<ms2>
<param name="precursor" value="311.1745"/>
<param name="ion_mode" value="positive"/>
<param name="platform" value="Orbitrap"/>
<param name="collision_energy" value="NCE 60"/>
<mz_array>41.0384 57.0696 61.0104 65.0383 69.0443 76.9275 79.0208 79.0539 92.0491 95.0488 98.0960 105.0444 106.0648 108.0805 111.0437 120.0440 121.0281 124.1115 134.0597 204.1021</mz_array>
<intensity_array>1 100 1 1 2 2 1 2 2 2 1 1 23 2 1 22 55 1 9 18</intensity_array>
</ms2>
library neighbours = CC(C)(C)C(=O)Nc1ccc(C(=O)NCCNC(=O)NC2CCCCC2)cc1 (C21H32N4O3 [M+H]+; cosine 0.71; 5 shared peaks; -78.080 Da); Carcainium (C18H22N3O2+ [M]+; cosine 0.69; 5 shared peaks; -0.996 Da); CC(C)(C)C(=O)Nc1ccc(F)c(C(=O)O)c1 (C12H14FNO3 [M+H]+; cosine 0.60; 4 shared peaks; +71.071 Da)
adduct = [M+H]+
formula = C19H22N2O2
groups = amide; benzene ring
smiles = CN(C(=O)c1ccc(NC(=O)C(C)(C)C)cc1)c1ccccc1
